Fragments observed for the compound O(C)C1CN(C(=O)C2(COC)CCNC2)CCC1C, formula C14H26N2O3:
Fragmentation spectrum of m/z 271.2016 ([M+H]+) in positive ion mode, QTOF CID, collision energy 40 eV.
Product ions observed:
# +++ (30-100%)
110.060
# ++ (5-30%)
210.150 142.123 130.123 113.060 112.076 99.080 98.097 83.050 82.066 80.050
# + (0-5%)
96.081
Ion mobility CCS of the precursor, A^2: 164.2
